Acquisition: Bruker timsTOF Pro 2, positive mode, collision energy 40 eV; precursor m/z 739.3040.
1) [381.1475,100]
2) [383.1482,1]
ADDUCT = [2M+Na]+
NEUTRAL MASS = 358.1576
FORMULA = C17H22N6OS
FRAGMENTS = 381.1475 C17H22N6NaOS+
